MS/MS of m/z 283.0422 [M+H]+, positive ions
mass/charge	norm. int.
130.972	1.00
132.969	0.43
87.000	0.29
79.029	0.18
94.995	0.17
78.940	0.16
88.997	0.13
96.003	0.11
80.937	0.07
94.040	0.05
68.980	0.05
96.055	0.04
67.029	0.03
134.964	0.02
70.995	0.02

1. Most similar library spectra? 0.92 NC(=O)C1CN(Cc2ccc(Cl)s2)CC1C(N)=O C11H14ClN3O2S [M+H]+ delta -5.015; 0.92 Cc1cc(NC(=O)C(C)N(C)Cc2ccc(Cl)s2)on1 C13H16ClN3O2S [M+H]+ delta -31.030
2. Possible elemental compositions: C11H11ClN4OS (+2.5 ppm), C9H10N6OS2 (-2.9 ppm), C10H11N4O2PS (+3.2 ppm), C8H9ClF2N4O3 (+6.4 ppm), C14H7FN4S (-9.3 ppm); 51 CHNOPSFCl formulas within 10 ppm
3. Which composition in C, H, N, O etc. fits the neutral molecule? C11H11ClN4OS
4. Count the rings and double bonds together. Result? 8
5. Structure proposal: c1(N)nccnc1C(=O)N(C)Cc1ccc(Cl)s1
6. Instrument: Bruker timsTOF Pro 2
7. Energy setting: 60 eV
8. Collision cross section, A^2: 161.1
